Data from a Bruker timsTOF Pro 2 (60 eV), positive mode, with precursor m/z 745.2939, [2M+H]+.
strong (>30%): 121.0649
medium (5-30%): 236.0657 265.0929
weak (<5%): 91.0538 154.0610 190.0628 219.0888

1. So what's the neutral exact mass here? 372.1434
2. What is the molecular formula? C18H20N4O5
3. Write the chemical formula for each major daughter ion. 265.0929 C11H13N4O4+; 236.0657 C10H10N3O4+; 219.0888 C10H11N4O2+; 121.0649 C8H9O+
4. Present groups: carboxylic acid, amide, lactam, methoxy, benzene ring, pyrazole
5. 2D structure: C1(C(=O)Nc2ccn(CC(=O)O)n2)CC(=O)N(Cc2ccc(OC)cc2)C1
